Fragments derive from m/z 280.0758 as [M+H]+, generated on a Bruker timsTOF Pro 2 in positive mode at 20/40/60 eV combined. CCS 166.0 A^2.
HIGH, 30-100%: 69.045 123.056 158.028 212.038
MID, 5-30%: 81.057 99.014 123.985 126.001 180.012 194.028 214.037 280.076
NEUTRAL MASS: 279.0678
CANDIDATE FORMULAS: C12H13N3O3S (+2.7 ppm), C9H17ClF3NOS (+4.9 ppm), C8H17F3NO2PS (+5.6 ppm), C6H16Cl2FN5O2 (+7.2 ppm), C13H14NO4P (+8.9 ppm); 39 CHNOPSFCl formulas within 10 ppm
FORMULA: C12H13N3O3S
FRAGMENTS: 212.038 C9H10NO3S+; 158.028 C6H8NO2S+; 123.056 C6H7N2O+
SMILES: COC(=O)c1csc(NC(=O)CCn2cccn2)c1
